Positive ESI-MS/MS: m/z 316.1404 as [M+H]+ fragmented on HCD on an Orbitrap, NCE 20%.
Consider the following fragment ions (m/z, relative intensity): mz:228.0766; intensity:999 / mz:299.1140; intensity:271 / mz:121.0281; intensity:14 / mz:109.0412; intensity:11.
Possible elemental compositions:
C15H17N5O3 (-0.1 ppm), C8H23ClN7O2P (-2.6 ppm), C10H20F3N5OS (-3.0 ppm); 18 CHNOPSFCl formulas within 5 ppm
Neutral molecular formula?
C15H17N5O3
Major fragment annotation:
299.1140 C15H15N4O3+; 228.0766 C12H10N3O2+
Any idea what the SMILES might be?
Cn1nccc1C(=O)Nc1ccc(C(=O)NCCC(N)=O)cc1
